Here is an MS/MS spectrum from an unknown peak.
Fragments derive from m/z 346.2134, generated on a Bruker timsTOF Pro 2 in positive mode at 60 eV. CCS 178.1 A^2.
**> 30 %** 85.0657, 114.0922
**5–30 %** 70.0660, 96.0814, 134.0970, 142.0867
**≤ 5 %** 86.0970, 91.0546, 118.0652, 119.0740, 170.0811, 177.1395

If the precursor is [M+H]+, then M = 346.2134 - 1.0073 = 345.2061 Da.
Note: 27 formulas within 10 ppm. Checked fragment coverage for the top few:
C12H27N9OS +0.6 ppm, 100%
C19H27N3O3 +2.6 ppm, 100%
C13H28N7O2P +5.5 ppm, 100%
Rather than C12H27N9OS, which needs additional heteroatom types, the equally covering C19H27N3O3 is selected (+2.6 ppm, RDBE 8).
Annotated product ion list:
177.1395 C11H17N2+, loss of C8H11NO3
142.0867 C7H12NO2+, loss of C12H16N2O
134.0970 C9H12N+, loss of C10H16N2O3
114.0922 C6H12NO+, loss of C13H16N2O2
96.0814 C6H10N+, loss of C13H18N2O3
85.0657 C5H9O+, loss of C14H19N3O2
70.0660 C4H8N+, loss of C15H20N2O3
The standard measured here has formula C19H27N3O3 and structure Cc1cccc(N2CCN(C(=O)CN3CCCCC(O)C3=O)CC2)c1.
